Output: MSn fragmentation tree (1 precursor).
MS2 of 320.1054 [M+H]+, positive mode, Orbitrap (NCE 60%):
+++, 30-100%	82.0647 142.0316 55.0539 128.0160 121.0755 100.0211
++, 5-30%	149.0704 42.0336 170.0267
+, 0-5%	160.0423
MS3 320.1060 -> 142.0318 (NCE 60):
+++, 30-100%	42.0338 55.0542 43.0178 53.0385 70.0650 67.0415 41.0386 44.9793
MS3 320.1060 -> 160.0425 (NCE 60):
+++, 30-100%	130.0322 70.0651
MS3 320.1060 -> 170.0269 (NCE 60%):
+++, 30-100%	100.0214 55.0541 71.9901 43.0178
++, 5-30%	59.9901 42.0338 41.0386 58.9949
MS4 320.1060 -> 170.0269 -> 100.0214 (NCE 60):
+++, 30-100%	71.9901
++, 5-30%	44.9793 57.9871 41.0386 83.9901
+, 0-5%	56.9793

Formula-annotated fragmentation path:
C15H18N3O3S+ -(C9H10N2O2)-> C6H8NOS+
C15H18N3O3S+ -(C8H10N2O)-> C7H8NO2S+ -(C3H2O2)-> C4H6NS+
From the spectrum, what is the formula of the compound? C15H17N3O3S. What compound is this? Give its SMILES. CC(=O)Nc1ccc(NC(=O)CSc2nc(C)c(C)o2)cc1.
